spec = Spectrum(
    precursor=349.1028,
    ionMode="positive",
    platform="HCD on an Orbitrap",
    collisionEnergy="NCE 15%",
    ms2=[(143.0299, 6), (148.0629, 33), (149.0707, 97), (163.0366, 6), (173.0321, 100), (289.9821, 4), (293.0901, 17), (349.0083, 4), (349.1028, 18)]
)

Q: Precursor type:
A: [M+H]+
Q: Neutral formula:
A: C15H11F3N6O
Q: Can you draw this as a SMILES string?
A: c1cc(-n2nnc(C(=O)Nc3cccc(C)n3)n2)ccc1C(F)(F)F
